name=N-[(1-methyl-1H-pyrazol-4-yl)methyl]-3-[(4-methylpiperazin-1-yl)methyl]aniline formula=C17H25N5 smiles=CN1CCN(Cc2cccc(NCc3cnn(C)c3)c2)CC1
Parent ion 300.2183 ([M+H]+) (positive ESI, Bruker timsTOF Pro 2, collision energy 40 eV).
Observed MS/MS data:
strong (>30%): 118.066 [C8H8N+]
medium (5-30%): 91.055 [C7H7+] 95.061 [C5H7N2+] 200.120 [C12H14N3+]
weak (<5%): 117.058 [C8H7N+] 159.093 [C10H11N2+] 160.100 [C10H12N2+]
Collision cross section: 165.8
